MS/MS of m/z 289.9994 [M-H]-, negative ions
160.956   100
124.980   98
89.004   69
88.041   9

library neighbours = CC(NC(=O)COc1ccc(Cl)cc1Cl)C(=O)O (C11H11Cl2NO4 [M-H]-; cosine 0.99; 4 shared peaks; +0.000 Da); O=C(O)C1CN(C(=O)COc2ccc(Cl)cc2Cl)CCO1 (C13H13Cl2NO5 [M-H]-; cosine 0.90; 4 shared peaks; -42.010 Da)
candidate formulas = C11H11Cl2NO4 (+0.6 ppm), C8H13ClF2NO2PS (+1.9 ppm), C7H12ClF2N3OS2 (-4.0 ppm); 53 CHNOPSFCl formulas within 10 ppm
formula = C11H11Cl2NO4
fragments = 160.956 C6H3Cl2O-; 124.980 C6H2ClO-; 89.004 C6HO-; 88.041 C3H6NO2-
smiles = c1c(Cl)cc(Cl)cc1OCC(=O)NC(C)C(=O)O
name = (2R)-2-[2-(3,5-dichlorophenoxy)acetamido]propanoic acid
instrument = Bruker timsTOF Pro 2
collision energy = 60 eV
ccs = 168.2
